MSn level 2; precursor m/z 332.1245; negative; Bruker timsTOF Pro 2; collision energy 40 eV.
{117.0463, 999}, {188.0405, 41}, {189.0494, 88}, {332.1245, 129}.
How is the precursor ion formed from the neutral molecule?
[M-H]-
Possible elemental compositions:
C17H20FN3OS (+2.0 ppm), C8H21ClFN7O4 (-2.9 ppm), C19H18F3NO (-6.8 ppm), C11H25ClFN3O3S (+8.6 ppm); 52 CHNOPSFCl formulas within 10 ppm
Q: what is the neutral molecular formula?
C17H20FN3OS
Identify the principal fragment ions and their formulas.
189.0494 C10H9N2S-, 188.0405 C10H8N2S-
Rings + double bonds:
9
Propose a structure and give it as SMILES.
OCC12CN(Cc3csc(Nc4ccccc4)n3)CC(F)(C1)C2
